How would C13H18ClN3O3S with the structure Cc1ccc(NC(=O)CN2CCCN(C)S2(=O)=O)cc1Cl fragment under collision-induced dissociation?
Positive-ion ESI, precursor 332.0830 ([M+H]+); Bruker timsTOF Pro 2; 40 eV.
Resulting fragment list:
S, above 30% of base peak: 163.0538 [C5H11N2O2S+]
M, 5-30%: 70.0657 [C4H8N+]	99.0922 [C5H11N2+]	108.0119 [C2H6NO2S+]
W, below 5%: 71.0613 [C3H7N2+]	120.0120 [C3H6NO2S+]	154.0422 [C8H9ClN+]
